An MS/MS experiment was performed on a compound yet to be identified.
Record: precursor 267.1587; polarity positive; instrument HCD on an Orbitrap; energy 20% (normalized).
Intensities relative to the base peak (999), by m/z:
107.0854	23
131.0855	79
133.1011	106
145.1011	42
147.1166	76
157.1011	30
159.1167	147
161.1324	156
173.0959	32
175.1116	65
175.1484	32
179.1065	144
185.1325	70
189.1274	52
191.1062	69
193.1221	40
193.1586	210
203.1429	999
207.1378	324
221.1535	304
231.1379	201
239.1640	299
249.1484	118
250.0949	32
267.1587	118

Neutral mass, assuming [M+H]+: 267.1587 - 1.0073 = 266.1514 Da.
7 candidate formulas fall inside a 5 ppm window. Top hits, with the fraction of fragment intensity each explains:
C15H22O4 -1.4 ppm, 90%
C9H23N4O3P +2.4 ppm, 40%
C16H23FS +3.7 ppm, 21%
C8H19FN6O3 +4.3 ppm, 43%
m/z 203.1429 fits C14H19O+ from C15H22O4 but has no sub-formula in C8H19FN6O3.
C15H22O4 explains the most fragment signal, so it is taken as the formula (-1.4 ppm, 5 rings plus double bonds).
Which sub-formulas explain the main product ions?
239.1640 C14H23O3+, loss of carbon monoxide (CO)
221.1535 C14H21O2+, loss of formic acid (or H2O + CO) (CH2O2)
207.1378 C13H19O2+, loss of C2H4O2
203.1429 C14H19O+, loss of CH4O3
193.1586 C13H21O+, loss of C2H2O3
Annotated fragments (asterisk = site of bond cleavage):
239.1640 *OC1OC2(C)CCC3C(C)CCC(C(*)C)C13O2
221.1535 *C(C)C1CCC(C)C2CCC3(C)OC(*)C12O3
Where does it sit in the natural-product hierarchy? Terpenoids; Sesquiterpenoids
Organisms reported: Artemisia annua, Artemisia carvifolia and 1 more
Taken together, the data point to Deoxyartemisinin (C15H22O4; CC1CCC2C(C)C(=O)OC3OC4(C)CCC1C32O4).
